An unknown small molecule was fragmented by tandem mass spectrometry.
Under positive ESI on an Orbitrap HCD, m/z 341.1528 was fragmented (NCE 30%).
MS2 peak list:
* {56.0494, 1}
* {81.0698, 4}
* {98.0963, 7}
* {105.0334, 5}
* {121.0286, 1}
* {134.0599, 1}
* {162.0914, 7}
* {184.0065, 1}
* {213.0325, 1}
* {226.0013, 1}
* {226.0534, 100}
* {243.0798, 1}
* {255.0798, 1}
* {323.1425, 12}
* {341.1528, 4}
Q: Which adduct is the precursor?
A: [M+H]+
Q: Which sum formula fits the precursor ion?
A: C16H25N2O4S+
Q: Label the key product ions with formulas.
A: 323.1425 C16H23N2O3S+; 226.0534 C10H12NO3S+; 162.0914 C10H12NO+; 105.0334 C7H5O+; 98.0963 C6H12N+
Q: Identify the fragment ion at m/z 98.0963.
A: C6H12N+
Q: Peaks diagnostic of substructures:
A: 105.0334 = benzoyl
Q: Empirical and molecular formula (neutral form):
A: C16H24N2O4S
Q: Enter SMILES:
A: CC(C)NS(=O)(=O)c1ccc(C(=O)N2CCC(C)C(O)C2)cc1
